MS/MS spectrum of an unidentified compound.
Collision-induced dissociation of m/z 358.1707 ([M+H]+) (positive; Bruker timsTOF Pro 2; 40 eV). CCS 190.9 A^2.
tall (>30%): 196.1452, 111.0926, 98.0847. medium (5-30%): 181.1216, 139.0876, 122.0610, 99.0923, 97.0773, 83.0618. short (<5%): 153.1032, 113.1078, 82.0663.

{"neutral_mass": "357.1623", "formula": "C18H23N5OS", "smiles": "O=C(CN1CCN(Cc2nnc(-c3ccccc3)s2)CC1)NC1CC1"}
